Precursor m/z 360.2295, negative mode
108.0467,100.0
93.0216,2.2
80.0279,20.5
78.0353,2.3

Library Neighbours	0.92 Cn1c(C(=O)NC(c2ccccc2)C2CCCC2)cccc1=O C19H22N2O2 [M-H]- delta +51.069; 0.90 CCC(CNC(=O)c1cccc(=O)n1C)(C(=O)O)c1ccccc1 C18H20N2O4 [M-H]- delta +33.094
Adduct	[M-H]-
Candidate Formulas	C20H31N3O3 (+0.6 ppm), C18H33F2N3S (+1.2 ppm), C17H32FN3O4 (-2.5 ppm), C15H31F4N3O2 (+4.3 ppm); 19 CHNOPSFCl formulas within 10 ppm
Formula	C20H31N3O3
Precursor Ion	C20H30N3O3-
Fragments	108.0467 C6H6NO-
Rdbe	7
Smiles	Cn1c(C(=O)NCC2(N3CCOC(C)(C)C3)CCCCC2)cccc1=O
Instrument	Bruker timsTOF Pro 2
Collision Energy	60 eV
Ccs	194.6
